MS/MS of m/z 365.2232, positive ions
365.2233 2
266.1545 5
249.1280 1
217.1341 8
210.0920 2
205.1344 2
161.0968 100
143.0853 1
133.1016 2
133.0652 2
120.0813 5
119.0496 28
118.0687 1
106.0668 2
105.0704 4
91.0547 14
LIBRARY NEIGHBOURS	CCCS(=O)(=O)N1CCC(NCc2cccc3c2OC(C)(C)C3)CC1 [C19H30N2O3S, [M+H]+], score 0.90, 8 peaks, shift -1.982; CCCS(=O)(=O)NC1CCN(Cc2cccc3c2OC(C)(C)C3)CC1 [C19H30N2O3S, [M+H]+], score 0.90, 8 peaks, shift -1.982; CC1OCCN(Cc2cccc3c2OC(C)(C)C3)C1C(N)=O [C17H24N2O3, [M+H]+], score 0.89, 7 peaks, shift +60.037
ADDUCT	[M+H]+
NEUTRAL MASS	364.2151
FORMULA	C23H28N2O2
PRECURSOR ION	C23H29N2O2+
GROUPS	lactam; aniline nitrogen; benzene ring
SMILES	CC1(C)Cc2cccc(CNc3cccc(CN4CCCCC4=O)c3)c2O1
INSTRUMENT	Bruker timsTOF Pro 2
COLLISION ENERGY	20/40/60 eV combined
CCS	188.5
